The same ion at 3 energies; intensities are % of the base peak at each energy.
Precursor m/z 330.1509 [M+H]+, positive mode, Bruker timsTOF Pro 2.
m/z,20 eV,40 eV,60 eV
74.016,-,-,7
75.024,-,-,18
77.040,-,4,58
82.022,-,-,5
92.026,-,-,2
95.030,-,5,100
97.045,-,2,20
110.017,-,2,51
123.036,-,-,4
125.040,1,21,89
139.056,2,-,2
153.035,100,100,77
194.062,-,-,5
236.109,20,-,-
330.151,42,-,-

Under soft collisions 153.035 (C8H6FO2+) leads; under hard collisions 95.030 (C6H4F+) leads.
1. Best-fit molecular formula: C19H20FNO3
2. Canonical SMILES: COc1cc(C(=O)N2CCC(Oc3ccccc3)CC2)ccc1F
